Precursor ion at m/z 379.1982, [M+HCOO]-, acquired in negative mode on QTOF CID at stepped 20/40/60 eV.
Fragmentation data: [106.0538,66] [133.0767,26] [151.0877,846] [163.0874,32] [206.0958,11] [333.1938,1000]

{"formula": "C17H26N4O3", "smiles": "O=C(NCC1CCCOC1c1cn[nH]c1)N1CCC2CCC(O)C21"}
